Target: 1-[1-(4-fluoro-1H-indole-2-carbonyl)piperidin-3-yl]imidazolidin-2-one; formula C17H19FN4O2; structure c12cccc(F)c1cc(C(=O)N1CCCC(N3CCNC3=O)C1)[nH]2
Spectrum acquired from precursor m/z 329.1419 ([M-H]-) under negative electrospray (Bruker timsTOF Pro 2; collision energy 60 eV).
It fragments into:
**tall, above 30% of base peak** 133.0335; 134.0411
**medium, 5-30%** 85.0411; 113.0272; 114.0348; 203.0624; 243.0933
**short, below 5%** 189.0468
Ion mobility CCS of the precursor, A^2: 177.6
